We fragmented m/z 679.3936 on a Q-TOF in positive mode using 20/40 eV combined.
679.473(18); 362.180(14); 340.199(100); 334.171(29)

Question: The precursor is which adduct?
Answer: [2M+H]+
Question: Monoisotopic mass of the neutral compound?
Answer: 339.1947
Question: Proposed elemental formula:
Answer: C20H25N3O2
